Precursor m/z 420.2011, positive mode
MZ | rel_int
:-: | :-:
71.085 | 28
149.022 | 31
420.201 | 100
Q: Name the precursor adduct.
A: [M+Na]+
Q: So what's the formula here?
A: C21H27N5O3
Q: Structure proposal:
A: COc1ccc(CNC(=O)N2CCN(C(=O)c3cc4n(n3)CCCC4)CC2)cc1
Q: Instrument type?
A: Orbitrap ID-X
Q: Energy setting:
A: 20% (normalized)
